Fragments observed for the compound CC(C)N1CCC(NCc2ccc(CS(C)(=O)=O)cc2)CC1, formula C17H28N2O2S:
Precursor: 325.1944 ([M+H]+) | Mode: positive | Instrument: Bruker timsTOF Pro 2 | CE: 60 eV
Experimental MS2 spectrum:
major, >30%: 84.0808 [C5H10N+],104.0624 [C8H8+],126.1279 [C8H16N+]. moderate, 5-30%: 67.0543 [C5H7+],70.0652 [C4H8N+],78.0464 [C6H6+],82.0647 [C5H8N+],103.0543 [C8H7+],110.0966 [C7H12N+]. minor, <5%: 91.0550 [C7H7+],127.1244 [C7H15N2+].
Collision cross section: 168.7
